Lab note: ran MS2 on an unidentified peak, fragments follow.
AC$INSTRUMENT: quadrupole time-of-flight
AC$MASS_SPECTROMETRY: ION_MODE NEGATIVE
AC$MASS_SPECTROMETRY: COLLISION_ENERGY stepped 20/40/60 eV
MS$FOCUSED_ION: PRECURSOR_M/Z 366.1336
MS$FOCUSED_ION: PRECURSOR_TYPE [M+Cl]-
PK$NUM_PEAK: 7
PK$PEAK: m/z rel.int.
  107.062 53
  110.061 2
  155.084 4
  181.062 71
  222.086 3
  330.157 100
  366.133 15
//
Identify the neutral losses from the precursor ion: ClH (hydrogen chloride) to 330.157
What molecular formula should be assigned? C16H21N5O3
Which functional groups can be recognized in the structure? urea, pyridine
Tentative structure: Cc1ccncc1NC(=O)NC(c1nc(C)no1)C1CCOCC1
